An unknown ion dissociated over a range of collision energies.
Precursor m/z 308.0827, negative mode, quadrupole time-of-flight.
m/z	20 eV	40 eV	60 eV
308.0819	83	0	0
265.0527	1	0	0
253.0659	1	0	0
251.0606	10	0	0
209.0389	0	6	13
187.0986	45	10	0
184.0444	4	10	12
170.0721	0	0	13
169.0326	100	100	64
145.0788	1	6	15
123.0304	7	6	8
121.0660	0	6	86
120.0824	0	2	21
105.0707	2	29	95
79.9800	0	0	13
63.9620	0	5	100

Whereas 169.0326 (C8H9O2S-) is the most intense fragment under gentle conditions, 63.9620 (O2S-) prevails under harsh ones.
ADDUCT	[M-H]-
FORMULA	C12H15N5O3S
SMILES	CNC(=O)c1nn[nH]c1NS(=O)(=O)c1ccc(C)c(C)c1
